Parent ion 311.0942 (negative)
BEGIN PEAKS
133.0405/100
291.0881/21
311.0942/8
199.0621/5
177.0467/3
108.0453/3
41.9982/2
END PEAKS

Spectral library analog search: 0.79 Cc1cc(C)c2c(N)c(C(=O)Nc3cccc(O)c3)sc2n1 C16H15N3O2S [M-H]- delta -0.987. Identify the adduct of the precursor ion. [M-H]-. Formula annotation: C16H13FN4O2. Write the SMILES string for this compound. c1(Nc2cccc(O)c2)nc(Nc2cccc(O)c2)ncc1F. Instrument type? Orbitrap ID-X. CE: 45% (normalized).
